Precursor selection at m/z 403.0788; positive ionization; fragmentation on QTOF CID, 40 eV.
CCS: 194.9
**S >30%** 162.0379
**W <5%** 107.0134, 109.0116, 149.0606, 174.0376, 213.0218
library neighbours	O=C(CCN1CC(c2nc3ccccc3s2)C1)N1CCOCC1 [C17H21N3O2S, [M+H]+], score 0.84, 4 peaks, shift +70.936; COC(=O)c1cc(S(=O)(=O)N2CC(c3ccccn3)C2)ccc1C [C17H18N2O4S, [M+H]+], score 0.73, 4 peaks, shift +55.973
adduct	[M+H]+
candidate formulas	C19H18N2O4S2 (+1.8 ppm), C16H17Cl2F5N2 (+6.5 ppm), C20H15FO8 (-8.9 ppm); 244 CHNOPSFCl formulas within 10 ppm
formula	C19H18N2O4S2
name	2-[1-(3,4-dihydro-2H-1,5-benzodioxepine-7-sulfonyl)azetidin-3-yl]-1,3-benzothiazole
smiles	O=S(=O)(c1ccc2c(c1)OCCCO2)N1CC(c2nc3ccccc3s2)C1
